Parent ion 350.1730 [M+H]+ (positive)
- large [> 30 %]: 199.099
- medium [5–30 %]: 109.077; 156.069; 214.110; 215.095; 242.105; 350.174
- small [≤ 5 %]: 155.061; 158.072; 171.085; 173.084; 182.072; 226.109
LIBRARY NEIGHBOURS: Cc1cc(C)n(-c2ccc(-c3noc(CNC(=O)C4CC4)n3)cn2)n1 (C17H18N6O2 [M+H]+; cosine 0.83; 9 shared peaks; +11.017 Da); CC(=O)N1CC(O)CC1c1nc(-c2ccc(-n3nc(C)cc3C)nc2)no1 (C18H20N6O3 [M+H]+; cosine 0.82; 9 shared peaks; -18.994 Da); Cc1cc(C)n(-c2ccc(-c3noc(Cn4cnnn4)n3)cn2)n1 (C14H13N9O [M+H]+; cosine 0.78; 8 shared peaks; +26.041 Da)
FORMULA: C18H19N7O
FRAGMENTS: 242.105 C12H12N5O+, 156.069 C10H8N2+, 109.077 C6H9N2+
GROUPS: pyridine; pyrazole
SMILES: c1cc(-n2nc(C)cc2C)ncc1-c1noc(Cn2nc(C)cc2C)n1
INSTRUMENT: Bruker timsTOF Pro 2
COLLISION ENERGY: 40 eV
CCS: 194.8
